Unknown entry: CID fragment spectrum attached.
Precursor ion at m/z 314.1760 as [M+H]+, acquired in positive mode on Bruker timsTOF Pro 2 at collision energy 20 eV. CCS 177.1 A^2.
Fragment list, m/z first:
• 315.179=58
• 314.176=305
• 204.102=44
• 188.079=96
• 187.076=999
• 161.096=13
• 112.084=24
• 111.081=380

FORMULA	C19H23NO3
RDBE	9
GROUPS	amide, benzene ring, furan
SMILES	Cc1ccc(C)c2c(C)c(C(=O)NC3(C4CCOC4)CC3)oc12
NAME	3,4,7-trimethyl-N-[1-(oxolan-3-yl)cyclopropyl]-1-benzofuran-2-carboxamide
